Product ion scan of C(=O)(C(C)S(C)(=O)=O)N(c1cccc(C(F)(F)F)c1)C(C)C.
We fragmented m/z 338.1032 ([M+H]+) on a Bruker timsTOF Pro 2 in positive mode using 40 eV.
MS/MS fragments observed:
62.9905;18 | 78.9852;15 | 93.0574;3 | 135.0119;44 | 137.0079;3 | 162.0532;100 | 188.0683;6 | 198.0531;6 | 199.0611;33 | 217.0707;3
CCS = 167.9
